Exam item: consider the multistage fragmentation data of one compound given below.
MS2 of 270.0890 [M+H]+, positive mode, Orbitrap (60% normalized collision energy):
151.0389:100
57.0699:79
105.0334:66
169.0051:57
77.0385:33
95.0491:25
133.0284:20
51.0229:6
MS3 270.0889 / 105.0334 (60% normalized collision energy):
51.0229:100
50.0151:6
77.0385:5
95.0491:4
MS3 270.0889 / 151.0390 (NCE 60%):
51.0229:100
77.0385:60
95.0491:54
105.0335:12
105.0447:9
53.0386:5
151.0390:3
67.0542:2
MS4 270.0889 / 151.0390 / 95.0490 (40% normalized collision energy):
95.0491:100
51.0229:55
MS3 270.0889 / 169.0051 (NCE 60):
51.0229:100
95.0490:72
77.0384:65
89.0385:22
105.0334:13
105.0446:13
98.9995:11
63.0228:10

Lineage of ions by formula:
C13H17ClNO3+, minus C6H12ClNO2 gives C7H5O+
C13H17ClNO3+, minus C5H11NO gives C8H6ClO2+
1. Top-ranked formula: C13H16ClNO3
2. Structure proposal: CC(C)(C)C(=O)NCc1ccc(Cl)c(C(=O)O)c1
